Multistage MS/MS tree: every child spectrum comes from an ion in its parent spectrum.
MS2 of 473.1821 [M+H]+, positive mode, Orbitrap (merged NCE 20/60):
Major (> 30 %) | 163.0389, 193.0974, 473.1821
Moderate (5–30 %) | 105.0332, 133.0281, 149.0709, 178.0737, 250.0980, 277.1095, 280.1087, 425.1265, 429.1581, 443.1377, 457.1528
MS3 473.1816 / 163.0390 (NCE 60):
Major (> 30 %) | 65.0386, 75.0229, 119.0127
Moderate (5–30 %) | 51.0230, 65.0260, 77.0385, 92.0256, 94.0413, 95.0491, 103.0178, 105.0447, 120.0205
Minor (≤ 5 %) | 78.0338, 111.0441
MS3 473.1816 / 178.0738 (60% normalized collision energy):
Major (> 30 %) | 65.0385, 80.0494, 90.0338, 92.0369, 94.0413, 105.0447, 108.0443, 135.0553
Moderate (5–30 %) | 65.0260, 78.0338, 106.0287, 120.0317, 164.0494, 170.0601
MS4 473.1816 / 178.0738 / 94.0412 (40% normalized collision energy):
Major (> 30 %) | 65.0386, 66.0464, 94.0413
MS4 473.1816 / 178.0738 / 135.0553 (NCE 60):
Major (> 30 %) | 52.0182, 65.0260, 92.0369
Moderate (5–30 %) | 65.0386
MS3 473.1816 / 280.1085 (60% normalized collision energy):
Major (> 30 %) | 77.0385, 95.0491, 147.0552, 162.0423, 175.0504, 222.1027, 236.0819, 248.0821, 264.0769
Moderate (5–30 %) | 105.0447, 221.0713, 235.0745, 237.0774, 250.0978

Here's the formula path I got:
C26H25N4O5+, minus C17H18N4O2 gives C9H7O3+
C26H25N4O5+, minus C10H11NO3 gives C16H14N3O2+
Molecular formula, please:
C26H24N4O5
Translate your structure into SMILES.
CNc1nc(-c2cccc(NC(=O)c3ccc(C(=O)OC)cc3)c2)c2cc(OC)c(OC)cc2n1
Q: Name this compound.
Lotamilast
